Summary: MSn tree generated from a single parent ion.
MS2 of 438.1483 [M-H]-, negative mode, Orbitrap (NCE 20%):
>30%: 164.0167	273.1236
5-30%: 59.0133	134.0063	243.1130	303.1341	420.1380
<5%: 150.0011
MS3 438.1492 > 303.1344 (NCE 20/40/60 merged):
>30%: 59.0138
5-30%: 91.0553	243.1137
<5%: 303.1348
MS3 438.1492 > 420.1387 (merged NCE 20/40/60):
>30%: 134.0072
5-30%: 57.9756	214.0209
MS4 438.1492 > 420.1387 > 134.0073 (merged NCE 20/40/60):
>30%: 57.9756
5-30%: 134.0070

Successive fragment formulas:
C23H24N3O4S- -(C7H5NS)-> C16H19N2O4-
C23H24N3O4S- -(H2O)-> C23H22N3O3S- -(C16H18N2O3)-> C7H4NS-
{"formula": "C23H25N3O4S", "smiles": "O=C(NC(Cc1ccccc1)C(=O)N1CCCC1)C(O)C(O)c1nc2ccccc2s1"}
